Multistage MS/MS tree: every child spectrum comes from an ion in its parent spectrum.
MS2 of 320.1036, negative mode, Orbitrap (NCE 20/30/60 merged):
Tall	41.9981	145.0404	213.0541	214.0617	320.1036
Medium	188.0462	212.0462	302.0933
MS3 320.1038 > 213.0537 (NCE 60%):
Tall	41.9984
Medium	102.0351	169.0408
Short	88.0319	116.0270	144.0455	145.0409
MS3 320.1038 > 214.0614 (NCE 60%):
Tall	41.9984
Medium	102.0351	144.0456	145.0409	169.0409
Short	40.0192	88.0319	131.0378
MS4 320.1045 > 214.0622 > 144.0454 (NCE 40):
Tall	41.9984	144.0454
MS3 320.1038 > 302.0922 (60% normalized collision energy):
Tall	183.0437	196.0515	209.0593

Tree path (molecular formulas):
C18H14N3O3- -(C7H7O)-> C11H7N3O2-
C18H14N3O3- -(C7H6O)-> C11H8N3O2- -(C2H2N2O)-> C9H6NO-
C18H14N3O3- -(H2O)-> C18H12N3O2-
Precursor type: [M-H]-. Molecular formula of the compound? C18H15N3O3. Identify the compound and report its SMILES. c1ccc2c(c1)OCC(NC(=O)c1n[nH]c(=O)c3ccccc13)C2. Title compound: N-(3,4-dihydro-2H-1-benzopyran-3-yl)-4-oxo-3,4-dihydrophthalazine-1-carboxamide.
